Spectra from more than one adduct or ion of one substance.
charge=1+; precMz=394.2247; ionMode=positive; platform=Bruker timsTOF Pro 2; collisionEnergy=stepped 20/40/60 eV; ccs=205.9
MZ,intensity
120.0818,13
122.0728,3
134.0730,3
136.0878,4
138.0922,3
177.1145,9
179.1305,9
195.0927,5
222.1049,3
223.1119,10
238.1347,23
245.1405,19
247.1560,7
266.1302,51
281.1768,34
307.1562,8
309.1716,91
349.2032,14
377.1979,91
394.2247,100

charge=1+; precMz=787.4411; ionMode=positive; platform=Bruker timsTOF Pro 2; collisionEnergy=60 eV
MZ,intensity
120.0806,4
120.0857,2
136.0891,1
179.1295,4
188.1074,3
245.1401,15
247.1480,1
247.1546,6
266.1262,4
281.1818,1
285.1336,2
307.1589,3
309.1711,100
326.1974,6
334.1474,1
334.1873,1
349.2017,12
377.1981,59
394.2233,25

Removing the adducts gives 393.2174 from 394.2247 as [M+H]+, 393.2169 from 787.4411 as [2M+H]+.
formula: C22H27N5O2
fragments: from the [2M+H]+ precursor, 394.2233 C22H28N5O2+, 377.1981 C22H25N4O2+, 349.2017 C21H25N4O+, 309.1711 C18H21N4O+, 245.1401 C13H17N4O+
smiles: O=C(Nc1ccc(N2CCN(C(=O)C3CC3)CC2)nc1)C(N)c1ccccc1C
name: 2-amino-N-[6-(4-cyclopropanecarbonylpiperazin-1-yl)pyridin-3-yl]-2-(2-methylphenyl)acetamide
